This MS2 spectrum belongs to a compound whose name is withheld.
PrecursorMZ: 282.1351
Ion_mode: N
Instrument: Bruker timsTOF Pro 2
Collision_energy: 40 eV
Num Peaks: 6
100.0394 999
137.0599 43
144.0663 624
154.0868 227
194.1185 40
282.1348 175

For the [M-H]- case the neutral comes to 282.1351 + 1.0073 = 283.1424 Da.
For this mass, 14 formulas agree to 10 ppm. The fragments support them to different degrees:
C14H21NO5 +1.4 ppm, 100%
C8H22N5O4P +5.1 ppm, 98%
C12H18FN5O2 -7.3 ppm, 100%
Parsimony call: C14H21NO5 (+1.4 ppm, RDBE 5) beats C12H18FN5O2, which covers the fragments equally but needs more heteroatom kinds.
Explained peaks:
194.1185 C11H16NO2-, loss of C3H4O3
154.0868 C8H12NO2-, loss of C6H8O3
144.0663 C6H10NO3-, loss of C8H10O2
137.0599 C8H9O2-, loss of C6H11NO3
100.0394 C4H6NO2-, loss of C10H14O3
Rough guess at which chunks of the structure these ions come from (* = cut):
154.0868 *NC1C2CCC(C2)C1C(=O)O
144.0663 *NC(=O)C1OCCOC1C
137.0599 *C1C2CCC(C2)C1C(=O)O
Everything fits CC1OCCOC1C(=O)NC1C2CCC(C2)C1C(=O)O, a C14H21NO5 molecule.
